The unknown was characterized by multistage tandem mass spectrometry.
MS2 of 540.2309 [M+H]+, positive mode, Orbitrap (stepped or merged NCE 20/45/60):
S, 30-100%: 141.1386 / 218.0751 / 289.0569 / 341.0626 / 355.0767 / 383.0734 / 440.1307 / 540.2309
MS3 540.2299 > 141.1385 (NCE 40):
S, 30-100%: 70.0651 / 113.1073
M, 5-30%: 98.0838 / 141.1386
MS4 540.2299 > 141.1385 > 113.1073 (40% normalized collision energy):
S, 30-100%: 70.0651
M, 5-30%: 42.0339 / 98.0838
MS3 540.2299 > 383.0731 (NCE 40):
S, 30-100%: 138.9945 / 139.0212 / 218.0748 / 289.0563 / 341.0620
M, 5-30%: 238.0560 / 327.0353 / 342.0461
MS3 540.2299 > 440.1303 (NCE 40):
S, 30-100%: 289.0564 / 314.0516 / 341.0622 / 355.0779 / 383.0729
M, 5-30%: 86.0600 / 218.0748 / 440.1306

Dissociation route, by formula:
C27H35ClN7OS+ -(C19H18ClN5OS)-> C8H17N2+ -(C2H4)-> C6H13N2+
C27H35ClN7OS+ -(C8H19N3)-> C19H16ClN4OS+
C27H35ClN7OS+ -(C5H12N2)-> C22H23ClN5OS+
Formula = C27H34ClN7OS
Name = JQ-35, (S)-
Smiles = C(C(=O)NCCCN1CCN(C)CC1)C1N=C(c2ccc(Cl)cc2)c2c(sc(C)c2C)-n2c(C)nnc21
